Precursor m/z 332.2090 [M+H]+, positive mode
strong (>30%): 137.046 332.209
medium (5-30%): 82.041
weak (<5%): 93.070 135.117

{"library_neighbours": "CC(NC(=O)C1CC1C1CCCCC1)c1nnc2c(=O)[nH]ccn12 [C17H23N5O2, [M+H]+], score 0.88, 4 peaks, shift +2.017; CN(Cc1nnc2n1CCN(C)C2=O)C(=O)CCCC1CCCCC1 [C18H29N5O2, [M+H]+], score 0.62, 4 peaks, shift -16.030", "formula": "C17H25N5O2", "fragments": "137.046 C5H5N4O+", "smiles": "n1nc2c(=O)[nH]ccn2c1C(C)NC(=O)CCCC1CCCCC1", "instrument": "Bruker timsTOF Pro 2", "collision_energy": "stepped 20/40/60 eV", "ccs": "186.9"}
